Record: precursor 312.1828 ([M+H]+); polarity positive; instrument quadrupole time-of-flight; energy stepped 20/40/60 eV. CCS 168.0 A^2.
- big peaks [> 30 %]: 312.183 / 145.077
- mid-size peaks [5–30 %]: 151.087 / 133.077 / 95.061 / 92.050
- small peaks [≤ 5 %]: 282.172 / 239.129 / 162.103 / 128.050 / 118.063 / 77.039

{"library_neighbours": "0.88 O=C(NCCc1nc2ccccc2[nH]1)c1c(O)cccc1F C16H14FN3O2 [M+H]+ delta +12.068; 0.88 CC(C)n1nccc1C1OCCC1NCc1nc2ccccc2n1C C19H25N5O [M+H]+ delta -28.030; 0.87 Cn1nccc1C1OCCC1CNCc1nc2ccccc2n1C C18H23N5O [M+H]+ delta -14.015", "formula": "C17H21N5O", "precursor_ion": "C17H22N5O+", "fragments": "151.087 C8H11N2O+; 145.077 C9H9N2+; 133.077 C8H9N2+; 95.061 C5H7N2+; 92.050 C6H6N+", "smiles": "Cn1nccc1C1OCCC1NCc1nc2ccccc2n1C"}
